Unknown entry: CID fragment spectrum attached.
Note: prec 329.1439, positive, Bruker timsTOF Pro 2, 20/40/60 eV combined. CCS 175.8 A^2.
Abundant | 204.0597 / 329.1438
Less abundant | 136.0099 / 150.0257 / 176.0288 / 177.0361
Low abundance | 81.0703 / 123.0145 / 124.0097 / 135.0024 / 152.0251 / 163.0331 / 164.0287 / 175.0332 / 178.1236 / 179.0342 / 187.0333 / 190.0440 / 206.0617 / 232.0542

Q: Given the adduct [M+H]+, what is the neutral mass? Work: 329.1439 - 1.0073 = 328.1366 Da.
Of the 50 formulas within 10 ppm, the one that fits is C17H20N4OS (+2.6 ppm, RDBE 10).
Annotated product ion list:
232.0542 C11H10N3OS+, loss of C6H11N
204.0597 C10H10N3S+, loss of C7H11NO
176.0288 C8H6N3S+, loss of C9H15NO
175.0332 C9H7N2S+, loss of C8H14N2O
164.0287 C7H6N3S+, loss of C10H15NO
136.0099 C6H4N2S+, loss of C11H17N2O
Bond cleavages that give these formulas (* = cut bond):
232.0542 *C(=O)C1CCCN1c1ncnc2sccc12
204.0597 *C1CCCN1c1ncnc2sccc12
176.0288 *CCN(*)c1ncnc2sccc12
164.0287 *CN(*)c1ncnc2sccc12
The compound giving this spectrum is 2-(1-{thieno[2,3-d]pyrimidin-4-yl}pyrrolidine-2-carbonyl)-2-azabicyclo[2.2.1]heptane, C17H20N4OS, SMILES s1ccc2c(N3CCCC3C(=O)N3CC4CCC3C4)ncnc12.
